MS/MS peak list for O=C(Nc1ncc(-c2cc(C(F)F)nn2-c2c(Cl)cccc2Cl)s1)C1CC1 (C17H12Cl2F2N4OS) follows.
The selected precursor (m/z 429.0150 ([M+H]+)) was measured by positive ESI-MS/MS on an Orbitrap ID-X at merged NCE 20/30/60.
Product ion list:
429.0147=42 (C17H13Cl2F2N4OS+); 360.9882=100 (C13H9Cl2F2N4S+); 340.9822=3 (C13H8Cl2FN4S+); 298.9609=11; 283.9982=22; 267.9624=3; 267.0366=3; 263.9915=5; 148.0023=3; 101.0028=2; 69.0331=87 (C4H5O+); 53.0020=5 (C3HO+); 41.0385=2 (C3H5+)
